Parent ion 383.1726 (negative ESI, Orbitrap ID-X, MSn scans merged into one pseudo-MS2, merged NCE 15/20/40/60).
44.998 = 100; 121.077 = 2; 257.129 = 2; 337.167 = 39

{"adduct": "[M+HCOO]-", "formula": "C19H22N4O2", "smiles": "O=C(NCc1ccc(N2CCCC2=O)cc1)C1CCn2cncc2C1"}
